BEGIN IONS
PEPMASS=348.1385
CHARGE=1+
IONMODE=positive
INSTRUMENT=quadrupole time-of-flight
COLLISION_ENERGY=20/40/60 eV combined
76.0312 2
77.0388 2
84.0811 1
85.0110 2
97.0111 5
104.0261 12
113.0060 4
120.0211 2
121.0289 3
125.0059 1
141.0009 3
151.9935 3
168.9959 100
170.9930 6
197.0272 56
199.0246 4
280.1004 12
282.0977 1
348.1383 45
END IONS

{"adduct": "[M+H]+", "formula": "C17H21N3O3S", "smiles": "CCS(=O)(=O)c1ccccc1C(=O)N1CCCC(n2cccn2)C1"}
